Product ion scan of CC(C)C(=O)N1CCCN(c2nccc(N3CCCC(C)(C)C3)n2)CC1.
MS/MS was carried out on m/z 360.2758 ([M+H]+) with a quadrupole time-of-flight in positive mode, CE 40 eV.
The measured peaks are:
128.1077 7 (C7H14NO+)
207.1619 3 (C11H19N4+)
219.1614 4 (C12H19N4+)
233.1770 47 (C13H21N4+)
247.1926 39 (C14H23N4+)
288.2191 6 (C16H26N5+)
290.2348 79 (C16H28N5+)
360.2766 100 (C20H34N5O+)
CCS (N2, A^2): 185.9
